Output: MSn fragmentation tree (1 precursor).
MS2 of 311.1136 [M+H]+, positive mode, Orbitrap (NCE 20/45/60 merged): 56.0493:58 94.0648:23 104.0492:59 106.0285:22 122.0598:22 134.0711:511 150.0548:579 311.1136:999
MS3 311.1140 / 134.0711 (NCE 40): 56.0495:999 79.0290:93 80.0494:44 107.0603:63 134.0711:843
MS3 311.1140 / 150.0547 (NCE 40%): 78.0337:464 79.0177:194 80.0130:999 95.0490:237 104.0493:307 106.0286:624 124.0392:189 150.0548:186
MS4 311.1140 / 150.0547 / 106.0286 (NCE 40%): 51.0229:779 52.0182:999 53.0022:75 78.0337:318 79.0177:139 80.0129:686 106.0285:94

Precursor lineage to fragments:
C16H15N4O3+, minus C9H7NO3 gives C7H8N3+
C16H15N4O3+, minus C8H7N3O gives C8H8NO2+, minus C2H4O gives C6H4NO+
1. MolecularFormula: C16H14N4O3
2. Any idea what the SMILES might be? Cc1cn2nc(C(=O)Nc3ccc4c(c3)OCCO4)ccc2n1
3. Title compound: N-(2,3-dihydro-1,4-benzodioxin-6-yl)-2-methylimidazo[1,2-b]pyridazine-6-carboxamide
